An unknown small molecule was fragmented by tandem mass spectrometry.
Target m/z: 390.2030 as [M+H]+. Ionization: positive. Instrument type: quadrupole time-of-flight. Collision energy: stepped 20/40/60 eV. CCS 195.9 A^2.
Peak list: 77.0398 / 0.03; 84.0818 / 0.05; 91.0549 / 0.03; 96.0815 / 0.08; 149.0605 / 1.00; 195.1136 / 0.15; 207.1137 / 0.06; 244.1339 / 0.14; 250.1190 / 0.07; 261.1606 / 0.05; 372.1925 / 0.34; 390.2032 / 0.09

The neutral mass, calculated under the [M+H]+ assumption, is 390.2030 - 1.0073 = 389.1957 Da.
Filtering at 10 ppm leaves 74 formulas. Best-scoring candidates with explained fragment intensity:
C13H27N9O3S -0.1 ppm, 96%
C20H27N3O5 +1.7 ppm, 96%
C18H29F2N3O2S +2.2 ppm, 91%
C14H28N7O4P +4.3 ppm, 96%
Equal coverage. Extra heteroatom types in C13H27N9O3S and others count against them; C20H27N3O5 stands (+1.7 ppm, RDBE 9).
Product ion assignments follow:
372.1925 C20H26N3O4+, loss of water (H2O)
261.1606 C15H21N2O2+, loss of C5H7NO3
250.1190 C12H16N3O3+, loss of C8H12O2
244.1339 C15H18NO2+, loss of C5H10N2O3
207.1137 C11H15N2O2+, loss of C9H13NO3
195.1136 C10H15N2O2+, loss of C10H13NO3
149.0605 C9H9O2+, loss of C11H19N3O3
96.0815 C6H10N+, loss of C14H18N2O5
84.0818 C5H10N+, loss of C15H18N2O5; tetrahydropyridinium (piperidine type)
Hence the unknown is O=C1NCCC1C(=O)NCC1(O)CCN(C(=O)c2occ3c2CCCC3)CC1, corresponding to C20H27N3O5.
